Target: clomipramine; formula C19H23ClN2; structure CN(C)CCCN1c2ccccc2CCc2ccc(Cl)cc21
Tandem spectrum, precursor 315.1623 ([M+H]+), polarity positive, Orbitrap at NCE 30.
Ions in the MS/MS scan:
58.065	33
86.096	100
242.074	4
270.105	2
